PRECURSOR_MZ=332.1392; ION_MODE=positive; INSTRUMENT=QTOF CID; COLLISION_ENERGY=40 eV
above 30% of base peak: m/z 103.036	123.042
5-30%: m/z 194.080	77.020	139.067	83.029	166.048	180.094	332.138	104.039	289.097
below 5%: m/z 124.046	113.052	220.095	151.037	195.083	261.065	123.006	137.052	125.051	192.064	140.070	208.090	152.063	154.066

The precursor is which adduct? [M+H]+
Neutral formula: C15H17F4N3O
Ring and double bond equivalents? 7
Structure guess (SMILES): O=C(N1CCN(c2ccc(F)cn2)CC1)C1(C(F)(F)F)CCC1
